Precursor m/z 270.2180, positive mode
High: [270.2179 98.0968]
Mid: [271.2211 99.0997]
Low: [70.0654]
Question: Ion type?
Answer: [M+H]+
Question: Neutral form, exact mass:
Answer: 269.2103
Question: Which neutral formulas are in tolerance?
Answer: C14H27N3O2 (+1.5 ppm), C7H24FN9O (+7.2 ppm)
Question: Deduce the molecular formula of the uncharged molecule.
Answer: C14H27N3O2
Question: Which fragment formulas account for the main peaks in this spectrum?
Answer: 98.0968 C6H12N+
Question: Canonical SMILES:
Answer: CN1CCCC(N2CCN(C(=O)C(C)(C)O)CC2)C1
Question: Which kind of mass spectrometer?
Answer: Bruker timsTOF Pro 2
Question: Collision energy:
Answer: 20 eV
Question: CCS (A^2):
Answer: 161.3
